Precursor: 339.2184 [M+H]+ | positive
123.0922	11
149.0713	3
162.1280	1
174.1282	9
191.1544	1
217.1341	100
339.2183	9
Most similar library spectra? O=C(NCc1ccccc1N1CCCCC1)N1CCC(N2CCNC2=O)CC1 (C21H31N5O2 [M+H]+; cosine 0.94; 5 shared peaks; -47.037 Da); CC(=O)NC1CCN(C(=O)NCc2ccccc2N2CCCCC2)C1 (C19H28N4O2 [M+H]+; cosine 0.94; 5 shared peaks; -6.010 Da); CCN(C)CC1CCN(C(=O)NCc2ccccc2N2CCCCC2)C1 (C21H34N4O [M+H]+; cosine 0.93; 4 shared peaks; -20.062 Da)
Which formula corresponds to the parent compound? C20H26N4O
Can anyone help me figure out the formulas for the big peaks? 217.1341 C13H17N2O+, 174.1282 C12H16N+, 149.0713 C8H9N2O+, 123.0922 C7H11N2+
Identify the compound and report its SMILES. O=C(NCCc1ccccn1)NCc1ccccc1N1CCCCC1
Instrument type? Bruker timsTOF Pro 2
Which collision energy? 20 eV
CCS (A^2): 182.1
